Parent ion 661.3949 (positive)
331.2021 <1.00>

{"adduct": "[2M+H]+", "neutral_mass": "330.1943", "formula": "C19H26N2O3", "fragments": "331.2021 C19H27N2O3+", "instrument": "Bruker timsTOF Pro 2", "collision_energy": "20 eV", "ccs": "255.2"}
